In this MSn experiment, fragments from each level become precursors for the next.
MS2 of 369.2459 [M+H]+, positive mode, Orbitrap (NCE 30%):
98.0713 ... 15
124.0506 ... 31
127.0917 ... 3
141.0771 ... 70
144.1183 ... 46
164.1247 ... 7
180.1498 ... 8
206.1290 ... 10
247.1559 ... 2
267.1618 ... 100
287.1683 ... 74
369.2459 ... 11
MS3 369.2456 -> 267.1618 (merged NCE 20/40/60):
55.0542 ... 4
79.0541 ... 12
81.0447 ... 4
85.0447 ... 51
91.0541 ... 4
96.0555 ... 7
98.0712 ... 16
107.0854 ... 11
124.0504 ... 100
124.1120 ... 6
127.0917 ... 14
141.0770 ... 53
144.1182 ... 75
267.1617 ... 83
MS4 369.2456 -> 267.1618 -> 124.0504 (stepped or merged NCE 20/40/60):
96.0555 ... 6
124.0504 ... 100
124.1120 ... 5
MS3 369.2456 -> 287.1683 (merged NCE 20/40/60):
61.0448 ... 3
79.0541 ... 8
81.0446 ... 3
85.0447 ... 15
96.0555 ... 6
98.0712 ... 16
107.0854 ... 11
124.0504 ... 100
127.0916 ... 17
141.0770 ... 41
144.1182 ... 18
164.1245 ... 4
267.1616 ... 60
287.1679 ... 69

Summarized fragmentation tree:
C19H31F2N4O+ -(C6H11F)-> C13H20FN4O+ -(C8H14FN)-> C5H6N3O+
C19H31F2N4O+ -(C6H10)-> C13H21F2N4O+
1. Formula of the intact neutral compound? C19H30F2N4O
2. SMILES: c1(C)cn(C2CCCCC2)nc1NC(=O)NC(C)C1CCC(F)(F)CC1
